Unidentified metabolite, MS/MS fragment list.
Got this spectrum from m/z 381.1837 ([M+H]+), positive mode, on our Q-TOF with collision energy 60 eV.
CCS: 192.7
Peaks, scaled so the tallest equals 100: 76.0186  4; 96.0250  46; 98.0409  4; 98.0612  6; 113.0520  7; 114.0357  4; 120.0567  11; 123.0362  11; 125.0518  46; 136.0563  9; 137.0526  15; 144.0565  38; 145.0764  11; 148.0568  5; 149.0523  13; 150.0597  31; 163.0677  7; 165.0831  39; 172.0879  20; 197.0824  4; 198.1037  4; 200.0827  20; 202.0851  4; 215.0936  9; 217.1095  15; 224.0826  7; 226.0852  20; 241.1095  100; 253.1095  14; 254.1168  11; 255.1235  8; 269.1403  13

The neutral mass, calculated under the [M+H]+ assumption, is 381.1837 - 1.0073 = 380.1764 Da.
Neutral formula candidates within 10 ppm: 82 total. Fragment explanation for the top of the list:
C20H21FN6O +0.9 ppm, 100%
C17H22F2N6O2 -2.1 ppm, 96%
C18H26FN4O2P -3.5 ppm, 96%
C15H21F5N6 +4.3 ppm, 86%
C19H25FN2O5 +4.4 ppm, 93%
The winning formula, C20H21FN6O, shows a +0.9 ppm deviation and RDBE 13.
So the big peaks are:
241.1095 C13H13N4O+, loss of C7H9FN2
165.0831 C9H10FN2+, loss of C11H12N4O
150.0597 C8H7FN2+, loss of C12H15N4O
125.0518 C6H6FN2+, loss of C14H16N4O
96.0250 C5H3FN+, loss of C15H19N5O
Fragments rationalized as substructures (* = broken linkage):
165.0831 *C1CCN(c2ncccc2F)C1
150.0597 *CCN(C*)c1ncccc1F
96.0250 *c1ncccc1F
The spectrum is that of 6-ethyl-2-(6-{[1-(3-fluoropyridin-2-yl)pyrrolidin-3-yl]amino}pyridin-3-yl)-3,4-dihydropyrimidin-4-one, C20H21FN6O, SMILES CCc1cc(=O)[nH]c(-c2ccc(NC3CCN(c4ncccc4F)C3)nc2)n1.
